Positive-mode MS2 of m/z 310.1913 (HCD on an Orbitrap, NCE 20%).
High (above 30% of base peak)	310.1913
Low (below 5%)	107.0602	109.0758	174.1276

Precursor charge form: [M+H]+. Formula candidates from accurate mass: C19H23N3O (-0.3 ppm), C9H21F2N9O (+1.0 ppm), C12H20FN9 (+4.7 ppm); 7 CHNOPSFCl formulas within 5 ppm. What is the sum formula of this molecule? C19H23N3O. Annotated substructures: amide, benzene ring, piperidine, pyrimidine. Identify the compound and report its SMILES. Cc1ncnc(C(=O)N2CCC(Cc3ccccc3)CC2)c1C.
